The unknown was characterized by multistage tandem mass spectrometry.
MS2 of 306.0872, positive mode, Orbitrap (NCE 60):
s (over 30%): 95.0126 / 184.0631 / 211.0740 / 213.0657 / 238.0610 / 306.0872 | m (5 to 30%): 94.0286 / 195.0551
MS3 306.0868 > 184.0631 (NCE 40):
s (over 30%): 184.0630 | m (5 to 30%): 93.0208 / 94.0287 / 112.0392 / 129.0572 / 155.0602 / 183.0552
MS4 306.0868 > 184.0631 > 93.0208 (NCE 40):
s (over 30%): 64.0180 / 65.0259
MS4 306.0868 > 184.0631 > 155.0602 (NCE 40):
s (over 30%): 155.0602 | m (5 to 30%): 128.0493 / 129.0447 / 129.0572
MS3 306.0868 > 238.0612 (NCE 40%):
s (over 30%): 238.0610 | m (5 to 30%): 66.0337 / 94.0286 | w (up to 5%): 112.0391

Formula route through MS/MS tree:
C17H12N3O3+ -(C4H4O)-> C13H8N3O2+
How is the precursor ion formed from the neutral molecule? [M+H]+
What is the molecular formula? C17H11N3O3
Molecular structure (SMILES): O=C(Nc1cccc(-c2nc3ncccc3o2)c1)c1ccco1
